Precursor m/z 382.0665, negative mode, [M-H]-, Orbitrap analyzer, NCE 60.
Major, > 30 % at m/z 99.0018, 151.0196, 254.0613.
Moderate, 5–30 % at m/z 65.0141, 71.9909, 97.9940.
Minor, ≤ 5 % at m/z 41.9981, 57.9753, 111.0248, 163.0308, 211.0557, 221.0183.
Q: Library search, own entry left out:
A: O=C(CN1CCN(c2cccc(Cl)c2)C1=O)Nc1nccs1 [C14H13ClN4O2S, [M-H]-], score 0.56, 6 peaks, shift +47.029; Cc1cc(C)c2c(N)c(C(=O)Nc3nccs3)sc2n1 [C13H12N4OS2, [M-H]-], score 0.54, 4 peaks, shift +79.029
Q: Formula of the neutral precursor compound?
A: C19H14FN3O3S
Q: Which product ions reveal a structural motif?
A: 41.9981 = cyanate
Q: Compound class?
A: Isoindolines
Q: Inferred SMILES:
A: O=C(Nc1nccs1)C(c1cc(F)ccc1O)N1Cc2ccccc2C1=O
